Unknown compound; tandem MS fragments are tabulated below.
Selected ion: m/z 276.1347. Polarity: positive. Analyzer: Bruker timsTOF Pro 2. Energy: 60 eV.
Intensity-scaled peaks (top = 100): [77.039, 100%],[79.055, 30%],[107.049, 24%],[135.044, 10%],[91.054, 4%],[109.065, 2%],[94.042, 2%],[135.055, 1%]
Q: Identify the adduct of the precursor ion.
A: [M+H]+
Q: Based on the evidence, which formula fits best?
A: C14H17N3O3
Q: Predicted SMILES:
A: Cc1nc(C(C)(C)NC(=O)c2ccc(C)c(O)c2)no1
